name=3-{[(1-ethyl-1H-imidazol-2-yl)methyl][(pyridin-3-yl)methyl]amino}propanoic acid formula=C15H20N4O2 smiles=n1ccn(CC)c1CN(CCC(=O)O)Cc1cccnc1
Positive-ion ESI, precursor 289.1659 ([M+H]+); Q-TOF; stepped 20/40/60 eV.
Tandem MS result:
idx,mz,I(rel),Ion
1,109.0765,1.00,C6H9N2+
2,81.0453,0.22,C4H5N2+
3,92.0501,0.16,C6H6N+
4,289.1667,0.11,C15H21N4O2+
5,193.0976,0.06,C10H13N2O2+
